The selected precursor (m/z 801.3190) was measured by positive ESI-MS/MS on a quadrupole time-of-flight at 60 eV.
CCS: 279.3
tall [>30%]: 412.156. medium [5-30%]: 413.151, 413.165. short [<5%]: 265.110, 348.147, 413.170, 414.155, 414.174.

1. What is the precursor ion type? [2M+Na]+
2. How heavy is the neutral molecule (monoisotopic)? 389.1652
3. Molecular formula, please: C22H20FN5O
4. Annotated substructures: tertiary amine; nitrile; benzene ring; pyridine; pyrrolidine; aryl fluoride
5. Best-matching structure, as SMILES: c1cc(F)cc(CN2CC3CCCC3(c3nc(-c4cccnc4)no3)C2)c1C#N
